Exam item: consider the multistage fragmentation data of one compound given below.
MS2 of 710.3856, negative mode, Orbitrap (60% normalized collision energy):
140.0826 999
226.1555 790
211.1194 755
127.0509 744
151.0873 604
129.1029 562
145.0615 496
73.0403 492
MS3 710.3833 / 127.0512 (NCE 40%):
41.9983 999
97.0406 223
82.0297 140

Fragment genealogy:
C31H52N9O10-, minus C26H45N7O8 gives C5H7N2O2-
So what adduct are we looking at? [M-H]-
Neutral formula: C31H53N9O10
Top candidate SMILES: CCC(C)C(NC(=O)CNC(=O)C(CC(C)C)NC(=O)C1CCCN1C(=O)CN)C(=O)NC(C)C(=O)NCC(=O)NC(CCC(N)=O)C(=O)O
What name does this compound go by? Gplgiagq
